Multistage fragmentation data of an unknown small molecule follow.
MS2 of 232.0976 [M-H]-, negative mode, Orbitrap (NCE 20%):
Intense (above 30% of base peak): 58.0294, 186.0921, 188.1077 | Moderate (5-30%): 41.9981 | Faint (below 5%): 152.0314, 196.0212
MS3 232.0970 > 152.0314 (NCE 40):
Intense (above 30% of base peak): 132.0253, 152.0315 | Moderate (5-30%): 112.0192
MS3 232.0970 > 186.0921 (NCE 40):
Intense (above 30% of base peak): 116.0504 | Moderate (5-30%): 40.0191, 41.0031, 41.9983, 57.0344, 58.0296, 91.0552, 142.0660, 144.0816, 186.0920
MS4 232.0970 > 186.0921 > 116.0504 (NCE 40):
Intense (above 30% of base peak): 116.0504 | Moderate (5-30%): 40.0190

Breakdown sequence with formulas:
C13H14NO3- -(CH2O2)-> C12H12NO- -(C4H6O)-> C8H6N-
What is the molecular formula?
C13H15NO3
Class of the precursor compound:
Benzenoids / Naphthalenes
Structural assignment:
CC(=O)NC1(C(=O)O)CCCc2ccccc21
Common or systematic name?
1-acetamido-1,2,3,4-tetrahydronaphthalene-1-carboxylic acid
